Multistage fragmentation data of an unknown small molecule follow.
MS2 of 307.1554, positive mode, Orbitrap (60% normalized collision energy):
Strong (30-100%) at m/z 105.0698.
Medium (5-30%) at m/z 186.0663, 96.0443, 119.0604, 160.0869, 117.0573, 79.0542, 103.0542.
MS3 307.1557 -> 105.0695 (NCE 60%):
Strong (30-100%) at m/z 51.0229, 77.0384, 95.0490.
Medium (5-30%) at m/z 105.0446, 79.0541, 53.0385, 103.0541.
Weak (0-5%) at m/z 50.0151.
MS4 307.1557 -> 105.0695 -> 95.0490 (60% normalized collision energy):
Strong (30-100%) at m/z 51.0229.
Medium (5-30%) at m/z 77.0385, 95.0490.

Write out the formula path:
C18H19N4O+ -(C10H10N4O)-> C8H9+
Adduct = [M+H]+
Formula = C18H18N4O
Smiles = c1cccnc1-n1ncc(C(=O)NC(C)c2ccccc2)c1C
Name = 5-methyl-N-(1-phenylethyl)-1-(2-pyridinyl)-1H-pyrazole-4-carboxamide
